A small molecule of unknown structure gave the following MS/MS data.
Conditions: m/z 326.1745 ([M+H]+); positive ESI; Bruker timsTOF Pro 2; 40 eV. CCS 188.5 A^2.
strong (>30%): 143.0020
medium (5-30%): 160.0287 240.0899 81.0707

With [M+H]+ as the ion type, we get M = 326.1745 - 1.0073 = 325.1672.
Mass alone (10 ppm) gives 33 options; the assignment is C15H24ClN5O, error +0.9 ppm, RDBE 6.
Fragment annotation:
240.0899 C11H15ClN3O+, loss of C4H10N2
160.0287 C5H7ClN3O+, loss of C10H18N2
143.0020 C5H4ClN2O+, loss of C10H21N3
81.0707 C6H9+, loss of C9H16ClN5O
Each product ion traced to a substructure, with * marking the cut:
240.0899 *C1CCC(NC(=O)c2nn(C)cc2Cl)CC1
160.0287 *NC(=O)c1nn(C)cc1Cl
143.0020 *C(=O)c1nn(C)cc1Cl
81.0707 *C1CCC(*)CC1
In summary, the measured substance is Cn1cc(Cl)c(C(=O)NC2CCC(N3CCNCC3)CC2)n1, of composition C15H24ClN5O.
